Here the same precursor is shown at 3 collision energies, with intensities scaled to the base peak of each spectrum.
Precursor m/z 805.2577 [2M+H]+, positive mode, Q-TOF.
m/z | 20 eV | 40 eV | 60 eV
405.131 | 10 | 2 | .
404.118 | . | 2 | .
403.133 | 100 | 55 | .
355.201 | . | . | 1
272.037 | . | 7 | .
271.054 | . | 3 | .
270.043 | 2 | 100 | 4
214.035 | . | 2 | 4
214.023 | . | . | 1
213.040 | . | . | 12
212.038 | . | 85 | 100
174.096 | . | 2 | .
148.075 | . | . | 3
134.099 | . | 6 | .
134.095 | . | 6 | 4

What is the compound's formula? C20H22N2O5S. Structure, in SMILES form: CCNS(=O)(=O)c1ccc(C(=O)OCC(=O)N2CCCc3ccccc32)cc1.
